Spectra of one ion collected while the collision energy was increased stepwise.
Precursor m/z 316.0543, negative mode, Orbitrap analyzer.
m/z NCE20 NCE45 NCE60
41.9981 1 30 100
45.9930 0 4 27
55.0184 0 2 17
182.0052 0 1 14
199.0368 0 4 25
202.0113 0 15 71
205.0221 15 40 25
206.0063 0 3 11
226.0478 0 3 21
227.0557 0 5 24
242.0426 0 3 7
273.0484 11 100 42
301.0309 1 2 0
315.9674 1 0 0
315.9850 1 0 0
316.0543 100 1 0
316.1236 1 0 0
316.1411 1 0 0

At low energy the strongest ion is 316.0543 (C12H9F3N3O4-), but at high energy 41.9981 (CNO-) outgrows it.
ADDUCT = [M-H]-
FRAGMENTS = 273.0484 C11H8F3N2O3-; 227.0557 C11H8F3NO-; 226.0478 C11H7F3NO-; 55.0184 C3H3O-; 45.9930 NO2-; 41.9981 CNO-
FORMULA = C12H10F3N3O4
CLASS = Imidazolidines
SMILES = CC1(C)NC(=O)N(c2ccc([N+](=O)[O-])c(C(F)(F)F)c2)C1=O
NAME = nilutamide
